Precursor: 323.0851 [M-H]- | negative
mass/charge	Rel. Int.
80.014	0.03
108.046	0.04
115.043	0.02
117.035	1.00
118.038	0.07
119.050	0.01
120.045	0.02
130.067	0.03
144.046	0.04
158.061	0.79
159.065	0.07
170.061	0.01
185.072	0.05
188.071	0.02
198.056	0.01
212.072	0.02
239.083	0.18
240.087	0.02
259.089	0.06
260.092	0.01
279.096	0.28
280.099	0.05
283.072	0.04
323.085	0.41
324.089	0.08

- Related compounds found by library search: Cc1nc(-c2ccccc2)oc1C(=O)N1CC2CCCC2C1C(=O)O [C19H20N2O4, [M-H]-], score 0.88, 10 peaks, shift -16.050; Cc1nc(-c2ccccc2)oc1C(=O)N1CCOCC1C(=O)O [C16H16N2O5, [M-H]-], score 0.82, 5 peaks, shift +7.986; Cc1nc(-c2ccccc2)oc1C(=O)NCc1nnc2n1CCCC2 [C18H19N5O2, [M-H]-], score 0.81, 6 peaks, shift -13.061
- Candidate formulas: C15H14F2N2O4 (+0.7 ppm), C11H19ClFN4O2P (+1.7 ppm), C21H12N2O2 (+7.7 ppm); 75 CHNOPSFCl formulas within 10 ppm
- Molecular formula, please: C15H14F2N2O4
- What's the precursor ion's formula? C15H13F2N2O4-
- Product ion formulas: 279.096 C14H13F2N2O2-; 239.083 C14H11N2O2-; 158.061 C10H8NO-
- Substructures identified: carboxylic acid, amide, benzene ring
- Proposed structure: Cc1nc(-c2ccccc2)oc1C(=O)NC(CC(F)F)C(=O)O
- Common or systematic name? 4,4-difluoro-2-[(4-methyl-2-phenyl-1,3-oxazol-5-yl)formamido]butanoic acid
- MS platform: Bruker timsTOF Pro 2
- Energy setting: stepped 20/40/60 eV
- Collision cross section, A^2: 178.2
